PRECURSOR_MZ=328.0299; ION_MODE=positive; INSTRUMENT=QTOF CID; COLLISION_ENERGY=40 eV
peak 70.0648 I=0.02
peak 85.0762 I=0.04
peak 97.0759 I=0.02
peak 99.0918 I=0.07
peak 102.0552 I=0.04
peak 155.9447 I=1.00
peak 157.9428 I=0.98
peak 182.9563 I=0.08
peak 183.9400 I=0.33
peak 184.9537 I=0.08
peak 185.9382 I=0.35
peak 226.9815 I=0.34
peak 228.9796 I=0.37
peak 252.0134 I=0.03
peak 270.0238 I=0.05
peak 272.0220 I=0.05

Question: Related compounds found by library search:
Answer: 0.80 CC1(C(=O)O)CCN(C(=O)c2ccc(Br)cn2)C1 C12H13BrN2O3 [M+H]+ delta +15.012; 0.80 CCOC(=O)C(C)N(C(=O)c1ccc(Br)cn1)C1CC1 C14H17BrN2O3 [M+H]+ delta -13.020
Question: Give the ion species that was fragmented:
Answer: [M+H]+
Question: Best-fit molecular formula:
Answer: C12H14BrN3O3
Question: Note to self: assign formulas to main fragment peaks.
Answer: 226.9815 C8H8BrN2O+; 183.9400 C6H3BrNO+; 155.9447 C5H3BrN+
Question: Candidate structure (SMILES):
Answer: O=C(CO)N1CCN(C(=O)c2ccc(Br)cn2)CC1
